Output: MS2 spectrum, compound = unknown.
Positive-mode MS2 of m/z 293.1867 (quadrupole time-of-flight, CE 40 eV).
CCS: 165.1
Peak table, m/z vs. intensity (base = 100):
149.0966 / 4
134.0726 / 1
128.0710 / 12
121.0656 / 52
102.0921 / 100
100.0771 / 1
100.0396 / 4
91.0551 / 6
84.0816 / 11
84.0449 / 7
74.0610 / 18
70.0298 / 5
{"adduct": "[M+H]+", "formula": "C16H24N2O3", "smiles": "COc1cccc(CC(C)NC(=O)N2CCCOCC2)c1"}
